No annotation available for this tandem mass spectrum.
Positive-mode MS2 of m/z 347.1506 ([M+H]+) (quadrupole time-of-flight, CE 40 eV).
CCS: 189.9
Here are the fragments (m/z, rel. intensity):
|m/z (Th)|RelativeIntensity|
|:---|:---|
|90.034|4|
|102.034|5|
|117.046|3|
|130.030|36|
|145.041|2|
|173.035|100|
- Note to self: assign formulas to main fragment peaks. 173.035 C9H5N2O2+; 130.030 C8H4NO+; 102.034 C7H4N+
- MolecularFormula: C20H18N4O2
- Total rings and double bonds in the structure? 14
- Best-matching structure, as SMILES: CC(C)c1noc(-c2ccccc2C(=O)Nc2ccc(CC#N)cc2)n1
